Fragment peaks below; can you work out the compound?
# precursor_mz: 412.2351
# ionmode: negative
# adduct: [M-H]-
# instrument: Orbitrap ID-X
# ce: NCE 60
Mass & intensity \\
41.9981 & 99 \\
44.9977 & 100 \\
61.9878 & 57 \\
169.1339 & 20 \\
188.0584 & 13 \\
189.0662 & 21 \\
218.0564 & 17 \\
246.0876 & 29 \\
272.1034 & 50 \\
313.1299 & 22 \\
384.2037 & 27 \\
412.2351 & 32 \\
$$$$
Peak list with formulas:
272.1034 C14H14N3O3-; 246.0876 C12H12N3O3-; 41.9981 CNO-
Deduce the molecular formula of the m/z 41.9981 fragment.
CNO-
Key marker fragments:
41.9981 = cyanate
State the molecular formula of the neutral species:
C22H31N5O3
Ring/double-bond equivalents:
10
Best-matching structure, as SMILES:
CCn1c(=O)[nH]c2cc(C(=O)N(C)C3CCN(C4CCN(C)CC4)C3)ccc2c1=O
